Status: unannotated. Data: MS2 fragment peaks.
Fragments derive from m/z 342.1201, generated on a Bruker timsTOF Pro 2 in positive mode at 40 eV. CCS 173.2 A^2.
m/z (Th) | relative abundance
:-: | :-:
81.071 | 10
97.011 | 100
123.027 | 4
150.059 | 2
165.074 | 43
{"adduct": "[M+H]+", "formula": "C16H23NO3S2", "smiles": "CS(=O)(=O)C1CCN(C(=O)C2(c3cccs3)CCCCC2)C1", "name": "3-methanesulfonyl-1-[1-(thiophen-2-yl)cyclohexanecarbonyl]pyrrolidine"}
